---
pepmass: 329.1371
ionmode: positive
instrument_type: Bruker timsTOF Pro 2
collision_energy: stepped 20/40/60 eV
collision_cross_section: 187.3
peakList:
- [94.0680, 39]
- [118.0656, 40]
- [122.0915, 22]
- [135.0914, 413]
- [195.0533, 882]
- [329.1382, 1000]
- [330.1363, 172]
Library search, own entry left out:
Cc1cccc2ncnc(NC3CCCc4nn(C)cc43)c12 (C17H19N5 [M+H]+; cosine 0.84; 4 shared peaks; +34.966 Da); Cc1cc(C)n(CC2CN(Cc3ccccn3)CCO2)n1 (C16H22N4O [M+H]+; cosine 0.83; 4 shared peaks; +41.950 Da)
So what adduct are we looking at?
[M+Na]+
Formula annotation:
C18H18N4O
Best-matching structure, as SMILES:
Cn1ncc2c1CCCC2NC(=O)c1ccc2ccccc2n1
